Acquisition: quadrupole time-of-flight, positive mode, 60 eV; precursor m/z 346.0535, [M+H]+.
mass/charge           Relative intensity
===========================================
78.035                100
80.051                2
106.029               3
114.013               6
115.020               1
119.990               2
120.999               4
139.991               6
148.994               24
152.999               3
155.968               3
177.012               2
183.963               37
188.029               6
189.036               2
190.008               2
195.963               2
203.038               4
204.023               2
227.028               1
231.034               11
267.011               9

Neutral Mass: 345.0451
Precursor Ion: C15H13ClN5OS+
Fragments: 267.011 C10H8ClN4OS+, 231.034 C10H7N4OS+, 188.029 C9H6N3S+, 183.963 C7H3ClNOS+, 78.035 C5H4N+
Formula: C15H12ClN5OS
Rdbe: 12
Groups: amide; benzene ring; pyridine; aryl chloride
Smiles: Cn1cnnc1Sc1ccc(NC(=O)c2ccccn2)cc1Cl
